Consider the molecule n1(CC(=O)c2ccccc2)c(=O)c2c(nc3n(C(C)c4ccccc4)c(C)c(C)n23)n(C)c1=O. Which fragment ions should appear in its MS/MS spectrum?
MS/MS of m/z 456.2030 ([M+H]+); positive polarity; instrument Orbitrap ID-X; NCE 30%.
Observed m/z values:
105.070 (83, C8H9+), 113.107 (2), 115.123 (14), 191.093 (6), 246.099 (2, C11H12N5O2+), 350.125 (4, C18H16N5O3+), 352.141 (100, C18H18N5O3+), 456.204 (3, C26H26N5O3+)
